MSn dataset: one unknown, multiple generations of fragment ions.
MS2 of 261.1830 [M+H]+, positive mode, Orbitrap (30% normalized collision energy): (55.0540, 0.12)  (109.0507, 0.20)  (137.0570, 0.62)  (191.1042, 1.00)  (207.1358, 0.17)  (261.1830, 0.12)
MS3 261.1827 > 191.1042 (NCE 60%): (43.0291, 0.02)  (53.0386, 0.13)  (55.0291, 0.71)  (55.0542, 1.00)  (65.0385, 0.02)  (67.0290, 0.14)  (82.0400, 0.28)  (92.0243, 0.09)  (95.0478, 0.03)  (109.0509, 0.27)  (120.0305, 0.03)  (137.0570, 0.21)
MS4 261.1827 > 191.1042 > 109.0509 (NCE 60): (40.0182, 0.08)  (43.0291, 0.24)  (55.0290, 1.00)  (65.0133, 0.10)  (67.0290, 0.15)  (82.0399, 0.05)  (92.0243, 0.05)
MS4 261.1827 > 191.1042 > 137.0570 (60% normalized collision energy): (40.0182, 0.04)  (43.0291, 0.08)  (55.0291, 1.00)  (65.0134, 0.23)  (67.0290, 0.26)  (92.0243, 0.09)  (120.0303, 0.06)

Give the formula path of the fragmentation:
C13H21N6+ -(C5H10)-> C8H11N6+ -(C4H6)-> C4H5N6+
Q: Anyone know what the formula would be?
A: C13H20N6
Q: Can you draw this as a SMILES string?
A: CCC(CC)Nc1ncnc2c1nnn2CC1CC1
